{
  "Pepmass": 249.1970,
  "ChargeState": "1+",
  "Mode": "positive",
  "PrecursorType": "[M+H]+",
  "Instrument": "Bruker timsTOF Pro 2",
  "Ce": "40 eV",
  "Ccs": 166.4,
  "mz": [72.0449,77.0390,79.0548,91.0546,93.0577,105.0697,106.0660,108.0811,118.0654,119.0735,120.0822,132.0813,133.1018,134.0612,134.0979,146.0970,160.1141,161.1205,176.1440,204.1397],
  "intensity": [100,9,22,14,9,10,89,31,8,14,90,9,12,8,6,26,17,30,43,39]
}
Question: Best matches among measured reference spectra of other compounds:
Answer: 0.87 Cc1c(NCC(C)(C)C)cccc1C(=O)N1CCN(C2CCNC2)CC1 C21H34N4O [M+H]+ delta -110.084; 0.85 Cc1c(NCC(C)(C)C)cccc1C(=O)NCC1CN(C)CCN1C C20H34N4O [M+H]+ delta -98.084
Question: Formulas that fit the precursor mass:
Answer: C12H25FN2O2 (-1.1 ppm), C13H29O2P (-3.2 ppm), C15H24N2O (+3.5 ppm), C8H21FN8 (+9.7 ppm); 5 CHNOPSFCl formulas within 10 ppm
Question: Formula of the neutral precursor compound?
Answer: C15H24N2O
Question: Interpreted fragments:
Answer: 204.1397 C13H18NO+, 176.1440 C12H18N+, 120.0822 C8H10N+, 106.0660 C7H8N+, 72.0449 C3H6NO+
Question: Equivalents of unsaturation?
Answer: 5
Question: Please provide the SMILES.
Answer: Cc1c(NCC(C)(C)C)cccc1C(=O)N(C)C
